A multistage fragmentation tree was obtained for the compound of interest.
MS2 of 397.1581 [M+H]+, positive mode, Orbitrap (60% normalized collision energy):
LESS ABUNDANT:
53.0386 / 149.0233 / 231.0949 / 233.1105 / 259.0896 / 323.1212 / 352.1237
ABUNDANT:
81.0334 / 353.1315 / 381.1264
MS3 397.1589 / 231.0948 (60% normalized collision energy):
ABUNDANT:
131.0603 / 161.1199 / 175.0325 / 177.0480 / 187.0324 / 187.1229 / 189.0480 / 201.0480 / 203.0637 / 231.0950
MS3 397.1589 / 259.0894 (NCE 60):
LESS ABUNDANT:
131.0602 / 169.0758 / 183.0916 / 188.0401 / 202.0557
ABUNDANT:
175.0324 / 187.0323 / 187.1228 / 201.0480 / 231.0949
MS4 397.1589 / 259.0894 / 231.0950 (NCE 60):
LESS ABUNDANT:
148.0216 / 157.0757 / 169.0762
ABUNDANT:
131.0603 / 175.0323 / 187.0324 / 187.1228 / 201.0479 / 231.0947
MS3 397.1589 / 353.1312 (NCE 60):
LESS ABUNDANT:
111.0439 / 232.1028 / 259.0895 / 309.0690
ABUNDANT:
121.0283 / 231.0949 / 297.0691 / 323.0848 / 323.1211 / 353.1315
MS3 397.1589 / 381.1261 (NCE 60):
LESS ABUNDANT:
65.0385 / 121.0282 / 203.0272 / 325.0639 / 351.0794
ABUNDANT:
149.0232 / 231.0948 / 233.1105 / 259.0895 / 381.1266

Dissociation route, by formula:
C22H25N2O3S+, minus C9H10O3 gives C13H15N2S+
C22H25N2O3S+, minus C8H10O2 gives C14H15N2OS+, minus CO gives C13H15N2S+
C22H25N2O3S+, minus C2H4O gives C20H21N2O2S+
C22H25N2O3S+, minus CH4 gives C21H21N2O3S+
Formula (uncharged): C22H24N2O3S
Compound: (3-amino-6-ethyl-5,6,7,8-tetrahydrothieno[2,3-b]quinolin-2-yl)(2,5-dimethoxyphenyl)methanone
Structure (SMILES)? CCC1CCc2nc3sc(C(=O)c4cc(OC)ccc4OC)c(N)c3cc2C1
